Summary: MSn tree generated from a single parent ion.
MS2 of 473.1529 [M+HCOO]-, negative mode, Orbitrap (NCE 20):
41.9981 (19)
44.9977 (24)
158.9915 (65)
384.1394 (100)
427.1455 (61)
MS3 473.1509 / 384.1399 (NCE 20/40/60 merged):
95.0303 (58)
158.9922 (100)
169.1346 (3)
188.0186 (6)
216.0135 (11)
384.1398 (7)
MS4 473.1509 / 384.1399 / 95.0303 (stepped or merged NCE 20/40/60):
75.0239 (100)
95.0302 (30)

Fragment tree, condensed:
C19H26FN4O7S-, minus C2H3NO3 gives C17H23FN3O4S-, minus C11H19N3O4S gives C6H4F-
1. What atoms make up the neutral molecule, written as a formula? C18H25FN4O5S
2. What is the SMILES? NC(=O)N1CCCC(CNC(=O)C2CC(O)CN2S(=O)(=O)c2ccc(F)cc2)C1
